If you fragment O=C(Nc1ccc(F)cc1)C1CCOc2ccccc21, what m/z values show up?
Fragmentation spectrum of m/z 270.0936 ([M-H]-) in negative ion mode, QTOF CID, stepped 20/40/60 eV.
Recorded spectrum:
90.0351 35 C6H4N-
106.0422 34 C7H6O-
107.0517 23
110.0418 999 C6H5FN-
115.0553 22 C9H7-
117.0354 29
131.0501 64 C9H7O-
133.0665 624
159.0455 469 C10H7O2-
270.0943 302 C16H13FNO2-
Collision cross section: 162.9
